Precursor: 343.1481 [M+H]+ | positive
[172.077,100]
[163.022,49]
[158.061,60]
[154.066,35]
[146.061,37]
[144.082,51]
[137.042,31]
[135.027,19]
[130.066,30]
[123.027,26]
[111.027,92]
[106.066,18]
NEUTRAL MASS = 342.1402
FORMULA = C19H22N2O2S
RDBE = 10
GROUPS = amide, benzene ring, thiophene
SMILES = c1(C)ccc(C2CC2C(=O)Nc2cccc(CN(C)C(C)=O)c2)s1
INSTRUMENT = Bruker timsTOF Pro 2
COLLISION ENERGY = 40 eV
CCS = 176.6
